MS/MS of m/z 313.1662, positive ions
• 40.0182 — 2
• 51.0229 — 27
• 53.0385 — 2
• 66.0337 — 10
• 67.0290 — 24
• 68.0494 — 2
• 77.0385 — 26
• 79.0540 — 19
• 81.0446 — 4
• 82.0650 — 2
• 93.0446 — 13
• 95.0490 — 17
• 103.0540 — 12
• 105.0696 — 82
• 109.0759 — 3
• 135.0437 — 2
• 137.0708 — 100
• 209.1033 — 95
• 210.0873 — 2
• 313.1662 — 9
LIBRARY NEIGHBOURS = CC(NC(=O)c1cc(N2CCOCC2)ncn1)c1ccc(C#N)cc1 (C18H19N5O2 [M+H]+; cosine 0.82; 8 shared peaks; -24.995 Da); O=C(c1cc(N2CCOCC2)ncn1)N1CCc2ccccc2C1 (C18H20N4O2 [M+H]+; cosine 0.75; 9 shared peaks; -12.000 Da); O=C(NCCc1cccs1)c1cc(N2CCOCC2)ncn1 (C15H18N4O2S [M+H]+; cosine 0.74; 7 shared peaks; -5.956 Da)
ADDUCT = [M+H]+
FORMULA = C17H20N4O2
FRAGMENTS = 209.1033 C9H13N4O2+; 105.0696 C8H9+; 79.0540 C6H7+; 77.0385 C6H5+; 51.0229 C4H3+
SMILES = CC(NC(=O)c1cc(N2CCOCC2)ncn1)c1ccccc1
NAME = 6-morpholino-N-(1-phenylethyl)pyrimidine-4-carboxamide
INSTRUMENT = Orbitrap ID-X, MSn scans merged into one pseudo-MS2
COLLISION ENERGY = NCE 20/30/40/60 merged
